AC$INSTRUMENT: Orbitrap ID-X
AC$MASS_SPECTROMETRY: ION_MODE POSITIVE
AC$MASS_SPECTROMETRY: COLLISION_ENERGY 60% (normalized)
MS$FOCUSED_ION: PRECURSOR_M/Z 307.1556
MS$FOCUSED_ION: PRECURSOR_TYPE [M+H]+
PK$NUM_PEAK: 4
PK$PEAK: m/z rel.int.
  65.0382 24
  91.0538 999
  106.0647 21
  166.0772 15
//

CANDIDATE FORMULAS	C10H20ClFN8 (-0.1 ppm), C18H18N4O (+0.9 ppm), C15H27FOS2 (-1.3 ppm), C10H19F5N4O (+1.4 ppm); 12 CHNOPSFCl formulas within 5 ppm
FORMULA	C18H18N4O
SMILES	Nc1cc(=O)nc(N(Cc2ccccc2)Cc2ccccc2)[nH]1
